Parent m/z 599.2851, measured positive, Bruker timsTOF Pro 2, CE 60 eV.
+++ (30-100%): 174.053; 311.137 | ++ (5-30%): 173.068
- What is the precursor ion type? [2M+Na]+
- Molecular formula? C16H20N2O3
- What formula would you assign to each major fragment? 311.137 C16H20N2NaO3+; 174.053 C8H9NNaO2+; 173.068 C8H10N2NaO+
- Molecular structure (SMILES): CCc1cccc(C(=O)NC2C3CCC(C3)C2C(=O)O)n1
